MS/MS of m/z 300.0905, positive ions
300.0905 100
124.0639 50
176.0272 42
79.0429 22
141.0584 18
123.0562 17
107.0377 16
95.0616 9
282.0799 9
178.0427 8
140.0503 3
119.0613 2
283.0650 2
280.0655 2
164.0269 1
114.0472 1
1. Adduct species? [M+H]+
2. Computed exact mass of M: 299.0825
3. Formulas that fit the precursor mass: C16H14ClN3O (+2.3 ppm), C8H12F3N5O4 (-3.1 ppm), C9H16F2N3O4P (-4.8 ppm), C11H14ClF4N3 (+6.6 ppm), C11H14FN5O2S (-6.7 ppm); 39 CHNOPSFCl formulas within 10 ppm
4. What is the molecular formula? C16H14ClN3O
5. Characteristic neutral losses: H2O (water) to 282.0799
6. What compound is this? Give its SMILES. OCc1ccncc1NCc1cc(Cl)cc2cccnc12
7. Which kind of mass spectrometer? Bruker timsTOF Pro 2
8. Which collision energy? stepped 20/40/60 eV
9. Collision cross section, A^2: 171.0
